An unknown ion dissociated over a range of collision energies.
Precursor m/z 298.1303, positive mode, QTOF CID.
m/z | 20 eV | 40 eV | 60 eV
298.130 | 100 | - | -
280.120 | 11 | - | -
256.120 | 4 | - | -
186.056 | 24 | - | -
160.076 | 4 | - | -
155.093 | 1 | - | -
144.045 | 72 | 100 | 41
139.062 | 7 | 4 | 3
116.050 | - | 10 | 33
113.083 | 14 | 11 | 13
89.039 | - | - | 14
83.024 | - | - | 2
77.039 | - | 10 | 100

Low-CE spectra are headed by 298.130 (C15H16N5O2+); high-CE spectra are headed by 77.039 (C6H5+).
1. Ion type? [M+H]+
2. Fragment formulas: 280.120 C15H14N5O+, 186.056 C11H8NO2+, 144.045 C9H6NO+, 116.050 C8H6N+, 113.083 C4H9N4+, 77.039 C6H5+
3. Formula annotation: C15H15N5O2
4. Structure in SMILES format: Cc1onc(-c2ccccc2)c1C(=O)Nc1nnc(C)n1C
